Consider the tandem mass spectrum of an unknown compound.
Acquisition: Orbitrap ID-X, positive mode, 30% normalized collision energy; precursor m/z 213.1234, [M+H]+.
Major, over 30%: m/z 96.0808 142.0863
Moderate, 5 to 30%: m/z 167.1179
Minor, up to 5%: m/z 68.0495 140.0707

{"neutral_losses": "CH2O2 (formic acid (or H2O + CO)) to 167.1179", "formula": "C10H16N2O3", "smiles": "CCNC(=O)N1C2CCC(C2)C1C(=O)O"}
